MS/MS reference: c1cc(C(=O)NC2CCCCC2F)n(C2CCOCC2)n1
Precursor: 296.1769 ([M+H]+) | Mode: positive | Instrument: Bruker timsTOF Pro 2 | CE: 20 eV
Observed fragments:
MZ	85.065	95.024	98.097	112.051	192.114	212.120	224.119	296.177
Relative intensity	3	5	3	18	52	100	10	51
CCS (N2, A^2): 171.6
